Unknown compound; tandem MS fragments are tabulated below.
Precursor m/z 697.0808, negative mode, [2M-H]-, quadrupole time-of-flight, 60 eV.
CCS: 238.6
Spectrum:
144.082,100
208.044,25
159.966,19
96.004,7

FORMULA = C16H15NO4S2
SMILES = O=C(O)Cc1ccc(S(=O)(=O)N2CC3(CC3)c3ccccc32)s1
